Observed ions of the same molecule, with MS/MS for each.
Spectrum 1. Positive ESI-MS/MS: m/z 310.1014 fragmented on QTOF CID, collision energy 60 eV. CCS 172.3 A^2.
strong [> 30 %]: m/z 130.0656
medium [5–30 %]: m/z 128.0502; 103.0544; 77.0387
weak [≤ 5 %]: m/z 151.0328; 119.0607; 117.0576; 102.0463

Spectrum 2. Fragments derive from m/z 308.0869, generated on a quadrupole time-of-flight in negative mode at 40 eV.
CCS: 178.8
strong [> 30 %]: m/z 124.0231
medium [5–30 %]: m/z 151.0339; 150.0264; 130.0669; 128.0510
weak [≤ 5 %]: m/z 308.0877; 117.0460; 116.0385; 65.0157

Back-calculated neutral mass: 309.0941 from 310.1014 as [M+H]+, 309.0942 from 308.0869 as [M-H]-.
{"formula": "C17H15N3OS", "fragments": "from the [M-H]- precursor, 151.0339 C7H7N2S-, 150.0264 C7H6N2S-, 130.0669 C9H8N-, 128.0510 C9H6N-, 124.0231 C6H6NS-", "smiles": "Cc1sc(NC(=O)Cc2c[nH]c3ccccc23)c(C#N)c1C"}
